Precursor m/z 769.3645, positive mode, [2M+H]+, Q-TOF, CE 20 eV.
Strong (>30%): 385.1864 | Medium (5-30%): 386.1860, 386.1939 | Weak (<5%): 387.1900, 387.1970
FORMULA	C18H23F3N4O2
PRECURSOR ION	C36H47F6N8O4+
RDBE	8
